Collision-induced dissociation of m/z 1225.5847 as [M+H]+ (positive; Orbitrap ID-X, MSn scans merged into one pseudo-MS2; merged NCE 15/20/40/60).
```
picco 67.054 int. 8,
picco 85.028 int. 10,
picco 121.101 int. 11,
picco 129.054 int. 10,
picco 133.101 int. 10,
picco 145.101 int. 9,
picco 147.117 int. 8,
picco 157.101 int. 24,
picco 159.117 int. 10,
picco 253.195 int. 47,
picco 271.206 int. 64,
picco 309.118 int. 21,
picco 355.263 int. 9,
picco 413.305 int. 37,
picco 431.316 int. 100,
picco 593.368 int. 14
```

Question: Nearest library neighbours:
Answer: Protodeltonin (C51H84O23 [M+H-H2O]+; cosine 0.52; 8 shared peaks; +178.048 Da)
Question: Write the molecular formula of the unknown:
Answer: C57H92O28
Question: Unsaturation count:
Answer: 12
Question: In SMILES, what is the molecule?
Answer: CC1OC(OC2C(CO)OC(OC3CCC4(C)C(=CCC5C4CCC4(C)C5CC5OC6(CCC(C)(COC7OC(CO)C(O)C(O)C7O)O6)C(C)C54)C3)C(OC3OC(CO)C(O)C(OC4OC(CO)C(O)C(O)C4O)C3O)C2O)C(O)C(O)C1O
